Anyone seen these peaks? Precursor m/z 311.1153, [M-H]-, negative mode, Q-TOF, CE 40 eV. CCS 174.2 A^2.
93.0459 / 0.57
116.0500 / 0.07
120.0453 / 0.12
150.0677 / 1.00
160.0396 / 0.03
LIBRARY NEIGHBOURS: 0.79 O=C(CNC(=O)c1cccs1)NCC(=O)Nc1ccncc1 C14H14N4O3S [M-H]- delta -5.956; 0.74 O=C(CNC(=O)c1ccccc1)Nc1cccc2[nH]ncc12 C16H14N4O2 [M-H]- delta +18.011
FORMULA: C16H16N4O3
FRAGMENTS: 160.0396 C9H6NO2-, 150.0677 C7H8N3O-, 120.0453 C7H6NO-, 116.0500 C8H6N-, 93.0459 C5H5N2-
RDBE: 11
NAME: 2-(phenylformamido)-N-{[(pyridin-3-yl)carbamoyl]methyl}acetamide
SMILES: O=C(CNC(=O)c1ccccc1)NCC(=O)Nc1cccnc1
